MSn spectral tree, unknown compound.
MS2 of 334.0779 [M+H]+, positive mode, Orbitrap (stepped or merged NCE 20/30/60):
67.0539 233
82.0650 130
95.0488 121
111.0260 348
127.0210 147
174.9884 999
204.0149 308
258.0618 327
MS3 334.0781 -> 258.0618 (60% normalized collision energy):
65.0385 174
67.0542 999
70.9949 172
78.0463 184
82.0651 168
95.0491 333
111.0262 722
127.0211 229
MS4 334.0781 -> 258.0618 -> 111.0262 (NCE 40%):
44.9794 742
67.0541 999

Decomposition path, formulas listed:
C13H20NO5S2+ -(C2H4O3)-> C11H16NO2S2+ -(C5H9NO2S)-> C6H7S+
Which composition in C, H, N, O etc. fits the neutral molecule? C13H19NO5S2. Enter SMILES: Cc1cc(S(=O)(=O)N2CCC(OCC(=O)O)CC2)c(C)s1.
